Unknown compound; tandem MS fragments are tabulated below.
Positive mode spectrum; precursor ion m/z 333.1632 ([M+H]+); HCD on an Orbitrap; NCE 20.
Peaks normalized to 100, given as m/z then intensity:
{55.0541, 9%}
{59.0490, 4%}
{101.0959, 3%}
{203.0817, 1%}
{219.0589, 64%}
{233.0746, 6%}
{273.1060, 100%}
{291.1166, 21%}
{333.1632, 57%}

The [M+H]+ assignment implies a neutral mass of 333.1632 - 1.0073 = 332.1559 Da.
formula_candidates=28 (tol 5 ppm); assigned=C18H24N2O2S; error=+0.2 ppm; rdbe=8
Annotated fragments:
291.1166 C15H19N2O2S+, loss of propene (C3H6)
273.1060 C15H17N2OS+, loss of C3H8O
233.0746 C12H13N2OS+, loss of C6H12O
219.0589 C11H11N2OS+, loss of C7H14O
59.0490 C3H7O+, loss of C15H18N2OS
55.0541 C4H7+, loss of C14H18N2O2S
Substructures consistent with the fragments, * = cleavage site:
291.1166 *CSc1nc2ccccc2c(=O)n1CCCOC(C)C
273.1060 *CCCn1c(SCC2CC2)nc2ccccc2c1=O
233.0746 *n1c(SCC2CC2)nc2ccccc2c1=O
59.0490 *OC(C)C
Conclusion: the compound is CC(C)OCCCn1c(SCC2CC2)nc2ccccc2c1=O, formula C18H24N2O2S.
